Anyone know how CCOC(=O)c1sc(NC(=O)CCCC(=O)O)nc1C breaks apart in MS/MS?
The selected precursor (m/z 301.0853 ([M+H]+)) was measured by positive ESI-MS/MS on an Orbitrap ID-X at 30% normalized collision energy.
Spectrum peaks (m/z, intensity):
mz: [301.086, 283.075, 255.044, 241.064, 187.054, 159.022, 115.039, 87.044]
intensity: [3, 16, 12, 2, 100, 24, 6, 13]
ion: ["C12H17N2O5S+", "C12H15N2O4S+", "C10H11N2O4S+", "C10H13N2O3S+", "C7H11N2O2S+", "C5H7N2O2S+", "C5H7O3+", "C4H7O2+"]
